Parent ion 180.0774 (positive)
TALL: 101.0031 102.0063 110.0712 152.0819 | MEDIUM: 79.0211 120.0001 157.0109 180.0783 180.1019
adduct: [M+H-H2O]+
neutral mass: 197.0800
formula: C8H11N3O3
class: Carboxylic acids and derivatives / Amino acids, peptides, and analogues
smiles: CC(=O)NC(Cc1cnc[nH]1)C(=O)O
name: N-Acetyl-L-histidine
reported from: Caenorhabditis elegans
instrument: Orbitrap ID-X
collision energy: NCE 15%
